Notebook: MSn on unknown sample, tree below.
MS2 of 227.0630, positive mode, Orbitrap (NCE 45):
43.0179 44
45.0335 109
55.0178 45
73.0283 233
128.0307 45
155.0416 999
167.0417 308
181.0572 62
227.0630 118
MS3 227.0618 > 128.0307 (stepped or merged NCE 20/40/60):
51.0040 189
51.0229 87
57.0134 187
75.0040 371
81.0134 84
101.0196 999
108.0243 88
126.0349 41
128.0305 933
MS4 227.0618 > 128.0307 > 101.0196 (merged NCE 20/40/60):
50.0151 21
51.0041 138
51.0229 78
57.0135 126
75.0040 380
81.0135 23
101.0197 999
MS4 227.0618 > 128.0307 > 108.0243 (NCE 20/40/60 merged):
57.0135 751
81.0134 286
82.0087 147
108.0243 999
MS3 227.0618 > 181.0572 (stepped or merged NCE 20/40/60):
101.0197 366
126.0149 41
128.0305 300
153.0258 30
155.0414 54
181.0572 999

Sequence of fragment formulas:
C10H9F2N2O2+ -(CH2O2)-> C9H7F2N2+
1. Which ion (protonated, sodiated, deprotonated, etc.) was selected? [M+H]+
2. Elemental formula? C10H8F2N2O2
3. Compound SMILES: O=C(O)CCn1cnc2cc(F)c(F)cc21
